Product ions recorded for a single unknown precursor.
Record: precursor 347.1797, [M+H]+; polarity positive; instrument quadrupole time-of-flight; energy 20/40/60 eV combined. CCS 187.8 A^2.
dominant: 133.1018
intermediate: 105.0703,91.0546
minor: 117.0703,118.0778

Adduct [M+H]+ -> M = 347.1797 - 1.0073 = 346.1724 Da
55 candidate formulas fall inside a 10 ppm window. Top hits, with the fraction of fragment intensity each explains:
C12H26N8S2 +0.7 ppm, 100%
C27H22 +0.8 ppm, 100%
C19H23F5 +1.2 ppm, 100%
C19H26N2O2S +2.7 ppm, 100%
Both C19H26N2O2S and C27H22 annotate the same product ions, yet the formula is C19H26N2O2S (+2.7 ppm, RDBE 8).
Taking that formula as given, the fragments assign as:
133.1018 C10H13+, loss of C9H14N2O2S
105.0703 C8H9+, loss of C11H18N2O2S
91.0546 C7H7+, loss of C12H20N2O2S; benzyl/tropylium
Verdict: Cc1cc(C)c(CNC(C)c2cccc(NS(C)(=O)=O)c2)cc1C (formula C19H26N2O2S).
